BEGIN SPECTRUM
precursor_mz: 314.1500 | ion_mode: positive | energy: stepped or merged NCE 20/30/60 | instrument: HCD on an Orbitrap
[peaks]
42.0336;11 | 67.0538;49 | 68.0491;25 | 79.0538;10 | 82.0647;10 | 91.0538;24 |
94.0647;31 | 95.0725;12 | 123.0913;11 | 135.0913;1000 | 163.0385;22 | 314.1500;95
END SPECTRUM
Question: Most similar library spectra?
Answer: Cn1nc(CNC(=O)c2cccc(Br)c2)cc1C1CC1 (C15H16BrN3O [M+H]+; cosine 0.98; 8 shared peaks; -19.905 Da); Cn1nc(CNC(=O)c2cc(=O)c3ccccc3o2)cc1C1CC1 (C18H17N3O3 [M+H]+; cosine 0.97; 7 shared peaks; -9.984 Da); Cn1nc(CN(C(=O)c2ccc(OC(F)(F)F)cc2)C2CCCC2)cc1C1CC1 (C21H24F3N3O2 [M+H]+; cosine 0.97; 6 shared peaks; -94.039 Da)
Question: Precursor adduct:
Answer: [M+H]+
Question: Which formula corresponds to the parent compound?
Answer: C17H19N3O3
Question: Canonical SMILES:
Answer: COC(=O)c1ccc(C(=O)NCc2cc(C3CC3)n(C)n2)cc1
